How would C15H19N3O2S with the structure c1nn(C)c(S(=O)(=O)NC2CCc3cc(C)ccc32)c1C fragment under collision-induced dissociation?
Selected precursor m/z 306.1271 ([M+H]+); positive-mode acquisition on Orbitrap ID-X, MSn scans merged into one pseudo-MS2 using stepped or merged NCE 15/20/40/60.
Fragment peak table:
	42.0339   3% = C2H4N+
	54.0338   8% = C3H4N+
	55.0416   10% = C3H5N+
	56.0494   9% = C3H6N+
	68.0494   5%
	79.9800   5% = H2NO2S+
	80.0368   3% = C4H4N2+
	81.0447   3% = C4H5N2+
	95.0603   37% = C5H7N2+
	96.0681   12% = C5H8N2+
	97.0759   63% = C5H9N2+
	131.0854   6% = C10H11+
	176.0489   100% = C5H10N3O2S+
